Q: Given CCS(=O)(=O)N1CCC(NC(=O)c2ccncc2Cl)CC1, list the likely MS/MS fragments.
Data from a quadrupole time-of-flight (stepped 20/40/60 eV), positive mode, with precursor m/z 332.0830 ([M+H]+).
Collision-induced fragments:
TALL (over 30%): 332.083 [C13H19ClN3O3S+] / 176.075 [C7H14NO2S+]. MEDIUM (5 to 30%): 84.081 [C5H10N+] / 139.991 / 122.028 [C3H8NO2S+] / 114.011 [C5H5ClN+] / 113.003 / 157.017 [C6H6ClN2O+] / 82.066 [C5H8N+] / 111.996. SHORT (up to 5%): 78.034 [C5H4N+] / 127.019.
